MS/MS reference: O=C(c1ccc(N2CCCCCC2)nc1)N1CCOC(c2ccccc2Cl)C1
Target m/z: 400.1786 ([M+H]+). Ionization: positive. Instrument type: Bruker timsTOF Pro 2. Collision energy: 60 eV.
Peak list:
78.0342   206 C5H4N+
106.0291   405 C6H4NO+
121.0399   792 C6H5N2O+
123.0556   490
135.0557   999 C7H7N2O+
147.0561   155 C8H7N2O+
161.0715   208 C9H9N2O+
203.1191   234
205.1339   432 C12H17N2O+
318.1017   208
330.1008   529 C17H17ClN3O2+
400.1799   193 C22H27ClN3O2+
CCS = 198.9
